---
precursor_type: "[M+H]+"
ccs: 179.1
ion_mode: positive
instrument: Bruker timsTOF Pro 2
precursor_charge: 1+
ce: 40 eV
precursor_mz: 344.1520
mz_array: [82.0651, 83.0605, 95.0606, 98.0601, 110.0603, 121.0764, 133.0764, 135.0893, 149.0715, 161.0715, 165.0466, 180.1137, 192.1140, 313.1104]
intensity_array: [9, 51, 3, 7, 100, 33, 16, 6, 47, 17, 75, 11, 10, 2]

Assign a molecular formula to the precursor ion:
C17H19FN5O2+
Which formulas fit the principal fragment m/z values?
165.0466 C8H6FN2O+, 110.0603 C6H8NO+, 83.0605 C4H7N2+
m/z 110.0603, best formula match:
C6H8NO+
Suggest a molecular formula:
C17H18FN5O2
Functional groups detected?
lactam; benzene ring; imidazole; aryl fluoride
Identify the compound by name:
(4S,5R)-4-{[(5-fluoro-1,3-benzoxazol-2-yl)amino]methyl}-1-methyl-5-(1-methyl-1H-imidazol-2-yl)pyrrolidin-2-one
Enter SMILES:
c1(C2C(CNc3nc4cc(F)ccc4o3)CC(=O)N2C)nccn1C
